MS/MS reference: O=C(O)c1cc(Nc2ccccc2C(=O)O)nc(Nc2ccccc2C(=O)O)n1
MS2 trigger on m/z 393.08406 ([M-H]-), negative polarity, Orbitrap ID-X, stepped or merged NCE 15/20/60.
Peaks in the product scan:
117.04482[100.0];
261.11264[40.7];
287.09195[3.6];
305.10235[23.4];
331.08141[3.9];
349.09186[21.4];
393.08184[2.1]
